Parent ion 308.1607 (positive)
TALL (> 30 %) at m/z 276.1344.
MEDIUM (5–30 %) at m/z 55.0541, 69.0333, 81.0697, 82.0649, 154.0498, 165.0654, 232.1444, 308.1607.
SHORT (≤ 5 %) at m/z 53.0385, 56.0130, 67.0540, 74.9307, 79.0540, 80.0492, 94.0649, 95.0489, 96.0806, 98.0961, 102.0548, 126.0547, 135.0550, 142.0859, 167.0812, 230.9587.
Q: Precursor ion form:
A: [M+H]+
Q: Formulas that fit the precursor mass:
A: C15H21N3O4 (+0.7 ppm), C15H27ClFNS (-0.8 ppm), C13H23F2N3OS (+1.4 ppm), C10H22ClN7O2 (+3.5 ppm), C18H20F3N (-4.4 ppm); 11 CHNOPSFCl formulas within 5 ppm
Q: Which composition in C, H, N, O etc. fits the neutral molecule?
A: C15H21N3O4
Q: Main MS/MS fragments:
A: 276.1344 C14H18N3O3+, 232.1444 C13H18N3O+, 165.0654 C8H9N2O2+, 154.0498 C7H8NO3+, 69.0333 C4H5O+
Q: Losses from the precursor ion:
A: CH4O (methanol) to 276.1344
Q: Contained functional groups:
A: amide; methoxy; carbamate; piperidine
Q: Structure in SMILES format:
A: COC(=O)N1CCC(CNC(=O)c2cc(C3CC3)on2)CC1
Q: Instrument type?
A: Orbitrap ID-X
Q: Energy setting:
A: NCE 15/20/60 merged
